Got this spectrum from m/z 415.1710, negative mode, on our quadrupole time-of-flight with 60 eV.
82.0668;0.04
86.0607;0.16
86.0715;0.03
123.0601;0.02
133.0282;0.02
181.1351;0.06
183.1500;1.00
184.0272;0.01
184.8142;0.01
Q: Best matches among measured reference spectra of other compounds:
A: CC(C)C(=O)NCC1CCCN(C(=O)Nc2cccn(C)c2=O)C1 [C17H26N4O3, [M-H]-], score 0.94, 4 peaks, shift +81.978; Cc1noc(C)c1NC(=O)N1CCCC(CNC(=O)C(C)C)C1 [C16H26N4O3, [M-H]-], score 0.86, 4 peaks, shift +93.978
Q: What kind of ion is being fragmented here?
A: [M+HCOO]-
Q: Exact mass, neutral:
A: 370.1726
Q: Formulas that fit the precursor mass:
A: C18H27FN2O3S (+0.4 ppm), C12H28FN6O2PS (+3.2 ppm), C13H22F4N6O2 (-3.3 ppm), C13H23ClN10O (-4.6 ppm), C13H25F3N6OS (-9.4 ppm); 75 CHNOPSFCl formulas within 10 ppm
Q: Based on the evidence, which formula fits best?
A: C18H27FN2O3S
Q: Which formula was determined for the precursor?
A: C19H28FN2O5S-
Q: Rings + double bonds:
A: 6
Q: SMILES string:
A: Cc1ccc(CS(=O)(=O)N2CCCC(CNC(=O)C(C)C)C2)c(F)c1
